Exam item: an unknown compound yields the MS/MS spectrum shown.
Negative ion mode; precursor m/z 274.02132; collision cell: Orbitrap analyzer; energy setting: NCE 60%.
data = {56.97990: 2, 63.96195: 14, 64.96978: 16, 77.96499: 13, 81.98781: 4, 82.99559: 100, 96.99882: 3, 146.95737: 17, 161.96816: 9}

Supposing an [M-H]- ion, M works out to 274.02132 + 1.0073 = 275.0286 Da.
Entry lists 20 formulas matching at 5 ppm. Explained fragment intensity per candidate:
C10H13NO4S2 0.0 ppm, 100%
C8H7F2N5O2S -0.9 ppm, 85%
C9H11FN3O2PS -2.8 ppm, 85%
C7H11F2NO6S +3.9 ppm, 100%
C7H14FNO5S2 -4.2 ppm, 100%
Equal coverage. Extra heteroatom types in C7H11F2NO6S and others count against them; C10H13NO4S2 stands (0.0 ppm, RDBE 5).
Identify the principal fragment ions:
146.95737 C4H3O2S2-, loss of C6H9NO2
82.99559 C4H3S-, loss of C6H9NO4S
77.96499 NO2S-, loss of C10H12O2S
64.96978 HO2S-, loss of C10H11NO2S
63.96195 O2S-, loss of C10H12NO2S
For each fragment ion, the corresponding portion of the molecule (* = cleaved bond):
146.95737 *S(=O)(=O)c1cccs1
82.99559 *c1cccs1
Match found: C10H13NO4S2 / c1ccsc1S(=O)(=O)N1CCC(C(=O)O)CC1
